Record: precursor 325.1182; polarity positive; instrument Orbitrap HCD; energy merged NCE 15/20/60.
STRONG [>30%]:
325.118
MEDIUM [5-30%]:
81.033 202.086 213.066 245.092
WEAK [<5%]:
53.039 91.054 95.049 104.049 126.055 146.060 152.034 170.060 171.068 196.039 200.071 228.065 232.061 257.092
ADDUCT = [M+H]+
FRAGMENTS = 245.092 C13H13N2O3+, 213.066 C12H9N2O2+, 202.086 C12H12NO2+, 170.060 C11H8NO+, 81.033 C5H5O+
FORMULA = C18H16N2O4
SMILES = COc1cc(=O)n(-c2ccccc2)cc1C(=O)NCc1ccco1
